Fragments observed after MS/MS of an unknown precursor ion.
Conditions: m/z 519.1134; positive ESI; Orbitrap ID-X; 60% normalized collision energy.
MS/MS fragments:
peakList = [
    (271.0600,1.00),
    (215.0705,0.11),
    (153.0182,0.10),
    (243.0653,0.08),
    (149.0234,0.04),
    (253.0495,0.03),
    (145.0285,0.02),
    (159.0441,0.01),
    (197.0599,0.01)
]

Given [M+H]+, one obtains M = 519.1134 - 1.0073 = 518.1061 Da.
Got 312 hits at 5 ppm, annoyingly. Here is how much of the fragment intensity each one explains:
C26H25ClFO6P 0.0 ppm, 100%
C20H18F4N4O8 +0.1 ppm, 100%
C24H22O13 +0.2 ppm, 100%
C27H25Cl2FO5 -0.4 ppm, 100%
C19H19N8O8P -0.4 ppm, 100%
Fragment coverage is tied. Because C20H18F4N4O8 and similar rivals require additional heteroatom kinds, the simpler C24H22O13 is chosen (+0.2 ppm; RDBE 14).
Interpretation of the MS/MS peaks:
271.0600 C15H11O5+, loss of C9H12O8
253.0495 C15H9O4+, loss of C9H14O9
243.0653 C14H11O4+, loss of C10H12O9
153.0182 C7H5O4+, loss of C17H18O9; flavonoid A-ring RDA ion (1,3A+)
149.0234 C8H5O3+, loss of C16H18O10
Substructure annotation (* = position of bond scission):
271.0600 *Oc1cc(O)c2c(=O)c(-c3ccc(O)cc3)coc2c1
253.0495 *c1cc(O)c2c(=O)c(-c3ccc(O)cc3)coc2c1
Where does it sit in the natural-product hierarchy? Shikimates and Phenylpropanoids > Isoflavonoids > Isoflavones
This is Malonylgenistin (C24H22O13): O=C(O)CC(=O)OCC1OC(Oc2cc(O)c3c(=O)c(-c4ccc(O)cc4)coc3c2)C(O)C(O)C1O
